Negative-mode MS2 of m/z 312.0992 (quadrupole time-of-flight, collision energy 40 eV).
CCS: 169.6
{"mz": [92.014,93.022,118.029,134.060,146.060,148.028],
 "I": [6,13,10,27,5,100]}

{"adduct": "[M-H]-", "neutral_mass": "313.1063", "formula": "C16H15N3O4", "rdbe": "11", "groups": "alcohol; aniline nitrogen; benzene ring; furan", "name": "(4-{[3-(furan-2-yl)-1,2,4-oxadiazol-5-yl]methyl}-3,4-dihydro-2H-1,4-benzoxazin-2-yl)methanol", "smiles": "OCC1CN(Cc2nc(-c3ccco3)no2)c2ccccc2O1"}
